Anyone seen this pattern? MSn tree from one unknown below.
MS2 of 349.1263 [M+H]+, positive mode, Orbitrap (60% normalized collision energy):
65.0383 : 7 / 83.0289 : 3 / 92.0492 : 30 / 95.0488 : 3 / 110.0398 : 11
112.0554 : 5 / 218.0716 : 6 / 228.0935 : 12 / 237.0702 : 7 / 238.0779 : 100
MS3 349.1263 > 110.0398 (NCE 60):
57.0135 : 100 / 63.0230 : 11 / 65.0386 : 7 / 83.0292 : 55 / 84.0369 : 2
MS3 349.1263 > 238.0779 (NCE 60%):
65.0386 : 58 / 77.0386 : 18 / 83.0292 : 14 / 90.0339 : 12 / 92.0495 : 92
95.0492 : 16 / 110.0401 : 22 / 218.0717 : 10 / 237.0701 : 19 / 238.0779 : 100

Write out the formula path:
C20H15F2N4+ -(C14H10FN3)-> C6H5FN+
C20H15F2N4+ -(C6H6FN)-> C14H9FN3+
formula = C20H14F2N4
name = N2,N3-bis(4-fluorophenyl)quinoxaline-2,3-diamine
smiles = Fc1ccc(Nc2nc3ccccc3nc2Nc2ccc(F)cc2)cc1
